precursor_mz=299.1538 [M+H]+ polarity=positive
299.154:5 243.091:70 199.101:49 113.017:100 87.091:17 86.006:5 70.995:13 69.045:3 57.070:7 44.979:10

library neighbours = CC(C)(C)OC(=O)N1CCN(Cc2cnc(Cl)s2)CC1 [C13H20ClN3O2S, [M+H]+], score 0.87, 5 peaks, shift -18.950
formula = C13H22N4O2S
fragments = 243.091 C9H15N4O2S+; 199.101 C8H15N4S+; 113.017 C4H5N2S+; 87.091 C4H11N2+; 57.070 C4H9+
smiles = CC(C)(C)OC(=O)N1CCN(Cc2csc(N)n2)CC1
instrument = Orbitrap ID-X, MSn scans merged into one pseudo-MS2
collision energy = stepped or merged NCE 15/20/30/40/60
